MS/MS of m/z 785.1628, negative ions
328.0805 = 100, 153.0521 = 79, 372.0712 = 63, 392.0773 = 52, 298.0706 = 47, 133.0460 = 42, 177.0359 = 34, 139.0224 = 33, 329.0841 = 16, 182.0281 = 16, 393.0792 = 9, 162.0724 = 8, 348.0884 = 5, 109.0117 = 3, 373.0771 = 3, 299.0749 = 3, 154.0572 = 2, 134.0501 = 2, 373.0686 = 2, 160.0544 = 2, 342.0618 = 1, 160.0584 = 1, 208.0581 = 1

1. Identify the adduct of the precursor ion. [2M-H]-
2. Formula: C19H17F2NO4S
3. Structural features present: carboxylic acid, amide, benzene ring, pyrrolidine, thiophene, aryl fluoride
4. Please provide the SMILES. O=C(O)C1CN(C(=O)c2cc3c(s2)CCOC3)CC1c1ccc(F)cc1F
5. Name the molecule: (3R,4S)-4-(2,4-difluorophenyl)-1-{4H,6H,7H-thieno[3,2-c]pyran-2-carbonyl}pyrrolidine-3-carboxylic acid
6. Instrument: Bruker timsTOF Pro 2
7. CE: 60 eV
8. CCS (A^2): 265.1
